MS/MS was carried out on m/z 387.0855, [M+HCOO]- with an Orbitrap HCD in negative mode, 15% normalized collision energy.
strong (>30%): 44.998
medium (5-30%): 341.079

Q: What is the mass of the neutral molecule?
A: 342.0861
Q: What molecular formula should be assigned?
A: C18H18N2OS2
Q: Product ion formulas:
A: 341.079 C18H17N2OS2-
Q: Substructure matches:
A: amide, pyridine, thiophene
Q: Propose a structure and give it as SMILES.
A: c1(CCC(=O)NCc2ccnc(-c3ccsc3)c2)sccc1C
